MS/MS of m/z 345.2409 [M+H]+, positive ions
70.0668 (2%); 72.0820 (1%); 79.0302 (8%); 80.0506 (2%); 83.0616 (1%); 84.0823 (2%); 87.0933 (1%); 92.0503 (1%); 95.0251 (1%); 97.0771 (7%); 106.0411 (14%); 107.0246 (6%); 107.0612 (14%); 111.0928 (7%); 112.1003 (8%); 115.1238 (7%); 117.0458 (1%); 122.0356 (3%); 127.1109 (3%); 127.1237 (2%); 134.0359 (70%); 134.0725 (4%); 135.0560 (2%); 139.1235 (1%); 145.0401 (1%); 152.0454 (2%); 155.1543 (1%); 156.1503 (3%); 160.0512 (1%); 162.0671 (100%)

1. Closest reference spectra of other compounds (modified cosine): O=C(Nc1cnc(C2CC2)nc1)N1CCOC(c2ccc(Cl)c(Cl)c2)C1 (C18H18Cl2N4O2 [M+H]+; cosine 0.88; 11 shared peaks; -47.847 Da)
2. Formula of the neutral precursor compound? C18H28N6O
3. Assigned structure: CCN1CCN(C2CCN(C(=O)Nc3cnc(C4CC4)nc3)C2)CC1
4. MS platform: Bruker timsTOF Pro 2
5. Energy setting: 60 eV
6. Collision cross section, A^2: 185.7
